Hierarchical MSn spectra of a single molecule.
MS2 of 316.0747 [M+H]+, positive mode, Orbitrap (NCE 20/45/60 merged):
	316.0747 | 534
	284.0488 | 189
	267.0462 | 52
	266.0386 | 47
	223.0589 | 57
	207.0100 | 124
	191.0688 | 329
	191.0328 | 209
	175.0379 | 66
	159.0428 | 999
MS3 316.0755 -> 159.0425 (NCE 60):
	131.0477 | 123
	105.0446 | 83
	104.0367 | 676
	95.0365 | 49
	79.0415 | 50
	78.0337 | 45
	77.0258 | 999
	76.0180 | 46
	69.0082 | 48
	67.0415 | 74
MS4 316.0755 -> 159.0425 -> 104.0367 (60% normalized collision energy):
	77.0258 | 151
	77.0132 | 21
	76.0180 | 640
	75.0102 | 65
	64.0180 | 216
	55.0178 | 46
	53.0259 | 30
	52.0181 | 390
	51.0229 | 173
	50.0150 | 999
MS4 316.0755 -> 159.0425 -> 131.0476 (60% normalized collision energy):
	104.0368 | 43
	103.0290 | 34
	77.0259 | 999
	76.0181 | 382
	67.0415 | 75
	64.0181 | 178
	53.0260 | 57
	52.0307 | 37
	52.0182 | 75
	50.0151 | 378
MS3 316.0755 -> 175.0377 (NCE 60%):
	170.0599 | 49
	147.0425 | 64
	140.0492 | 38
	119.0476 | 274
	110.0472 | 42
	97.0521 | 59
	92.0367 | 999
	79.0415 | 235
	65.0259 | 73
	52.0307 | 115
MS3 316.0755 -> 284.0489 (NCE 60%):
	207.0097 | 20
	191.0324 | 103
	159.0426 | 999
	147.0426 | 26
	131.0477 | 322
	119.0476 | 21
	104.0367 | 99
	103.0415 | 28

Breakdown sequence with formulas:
C15H14N3O3S+ -(C7H9O2S)-> C8H5N3O+ -(C2HNO)-> C6H4N2+
C15H14N3O3S+ -(C7H9O2S)-> C8H5N3O+ -(CO)-> C7H5N3+
C15H14N3O3S+ -(C7H9OS)-> C8H5N3O2+
C15H14N3O3S+ -(CH4O)-> C14H10N3O2S+
Formula	C15H13N3O3S
Smiles	COC(=O)Nc1nc2ccc([S+]([O-])c3ccccc3)cc2[nH]1
